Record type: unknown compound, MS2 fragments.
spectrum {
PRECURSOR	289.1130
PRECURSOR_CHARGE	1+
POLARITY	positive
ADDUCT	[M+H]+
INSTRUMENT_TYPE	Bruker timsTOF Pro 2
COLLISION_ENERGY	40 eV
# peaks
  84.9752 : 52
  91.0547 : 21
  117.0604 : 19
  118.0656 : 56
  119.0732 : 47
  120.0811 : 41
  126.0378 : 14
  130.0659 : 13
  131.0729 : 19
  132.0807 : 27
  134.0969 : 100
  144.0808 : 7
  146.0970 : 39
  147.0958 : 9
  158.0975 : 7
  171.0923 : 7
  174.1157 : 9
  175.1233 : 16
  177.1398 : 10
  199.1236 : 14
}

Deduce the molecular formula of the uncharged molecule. C14H16N4OS
Top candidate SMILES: Cc1ccccc1N1CCN(C(=O)c2cnns2)CC1
